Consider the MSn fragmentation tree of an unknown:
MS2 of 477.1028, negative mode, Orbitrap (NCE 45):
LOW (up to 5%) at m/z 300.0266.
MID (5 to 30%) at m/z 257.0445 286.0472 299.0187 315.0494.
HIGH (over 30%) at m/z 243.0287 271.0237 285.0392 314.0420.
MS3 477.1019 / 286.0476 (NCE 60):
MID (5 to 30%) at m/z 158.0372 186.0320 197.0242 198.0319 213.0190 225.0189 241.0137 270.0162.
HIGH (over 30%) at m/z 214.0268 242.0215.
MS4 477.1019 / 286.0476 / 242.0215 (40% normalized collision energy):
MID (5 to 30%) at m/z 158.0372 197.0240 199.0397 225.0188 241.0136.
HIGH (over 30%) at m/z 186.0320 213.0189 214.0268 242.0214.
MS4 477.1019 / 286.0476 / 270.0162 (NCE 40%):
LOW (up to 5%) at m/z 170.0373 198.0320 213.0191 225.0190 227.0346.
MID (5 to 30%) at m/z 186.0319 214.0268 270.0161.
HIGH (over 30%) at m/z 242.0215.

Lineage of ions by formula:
C22H21O12-, minus C7H11O6 gives C15H10O6-, minus C2H4O gives C13H6O5-
C22H21O12-, minus C7H11O6 gives C15H10O6-, minus CH4 gives C14H6O6-
1. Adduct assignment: [M-H]-
2. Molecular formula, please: C22H22O12
3. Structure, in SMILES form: COc1cc(-c2oc3cc(O)cc(O)c3c(=O)c2OC2OC(CO)C(O)C(O)C2O)ccc1O
4. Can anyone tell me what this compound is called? isorhamnetin-3-O-glucoside
